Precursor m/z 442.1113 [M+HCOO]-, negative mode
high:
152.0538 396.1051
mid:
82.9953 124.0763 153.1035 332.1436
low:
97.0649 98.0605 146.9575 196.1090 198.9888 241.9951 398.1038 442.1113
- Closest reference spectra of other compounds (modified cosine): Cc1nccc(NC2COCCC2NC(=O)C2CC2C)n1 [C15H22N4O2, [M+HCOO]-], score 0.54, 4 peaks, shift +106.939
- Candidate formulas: C17H23N3O4S2 (+0.2 ppm), C13H24Cl2F3N3O3 (-4.0 ppm), C17H23F4NOS2 (-6.6 ppm), C19H17FN5O2P (+6.8 ppm), C15H17ClF5N5 (+9.7 ppm); 159 CHNOPSFCl formulas within 10 ppm
- Top-ranked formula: C17H23N3O4S2
- Parent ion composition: C18H24N3O6S2-
- Identify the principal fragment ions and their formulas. 396.1051 C17H22N3O4S2-; 332.1436 C17H22N3O2S-; 153.1035 C8H13N2O-; 152.0538 C8H10NS-; 82.9953 C4H3S-
- Structure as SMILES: C1C(NC(=O)C2CCC2)CN1C(=O)NC1CC(C)S(=O)(=O)c2sccc21
- Which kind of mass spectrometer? Bruker timsTOF Pro 2
- Energy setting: stepped 20/40/60 eV
- Collision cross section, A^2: 203.1
